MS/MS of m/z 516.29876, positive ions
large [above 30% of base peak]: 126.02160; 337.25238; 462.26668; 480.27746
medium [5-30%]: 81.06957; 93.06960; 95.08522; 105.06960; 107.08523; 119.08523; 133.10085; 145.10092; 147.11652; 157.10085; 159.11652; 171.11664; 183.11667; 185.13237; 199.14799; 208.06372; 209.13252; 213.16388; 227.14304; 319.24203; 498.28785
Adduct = [M+H]+
Formula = C26H45NO7S
Class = Steroids and steroid derivatives
Groups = amide; alcohol; sulfonic acid; steroid-type tetracycle
Smiles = CC(CCC(=O)NCCS(=O)(=O)O)C1CCC2C3C(O)CC4CC(O)CCC4(C)C3CC(O)C12C
Name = Taurocholic acid
Main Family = Hominidae
Instrument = Orbitrap ID-X, MSn scans merged into one pseudo-MS2
Collision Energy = merged NCE 15/20/40/60
